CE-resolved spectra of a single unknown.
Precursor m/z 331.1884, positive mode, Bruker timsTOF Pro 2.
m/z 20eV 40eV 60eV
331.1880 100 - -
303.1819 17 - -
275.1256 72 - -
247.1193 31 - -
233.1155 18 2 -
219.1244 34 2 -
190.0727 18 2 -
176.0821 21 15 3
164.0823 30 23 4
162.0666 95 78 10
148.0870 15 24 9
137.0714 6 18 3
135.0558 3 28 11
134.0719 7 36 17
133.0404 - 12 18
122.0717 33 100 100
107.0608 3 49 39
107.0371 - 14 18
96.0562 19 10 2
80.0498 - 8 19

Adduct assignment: [M+H]+. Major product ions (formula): 275.1256 C12H15N6O2+; 247.1193 C12H15N4O2+; 233.1155 C10H13N6O+; 219.1244 C11H15N4O+; 190.0727 C8H8N5O+; 176.0821 C9H10N3O+; 107.0371 C4H3N4+; 80.0498 C5H6N+. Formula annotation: C16H22N6O2. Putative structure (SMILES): Cc1c(C(=O)N2CCOCC2CC2CC2)nnn1-c1cnn(C)c1.
